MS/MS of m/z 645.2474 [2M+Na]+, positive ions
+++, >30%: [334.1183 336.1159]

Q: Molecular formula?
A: C16H22ClNO3
Q: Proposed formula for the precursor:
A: C32H44Cl2N2NaO6+
Q: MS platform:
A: Bruker timsTOF Pro 2
Q: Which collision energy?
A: 40 eV
Q: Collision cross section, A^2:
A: 252.6
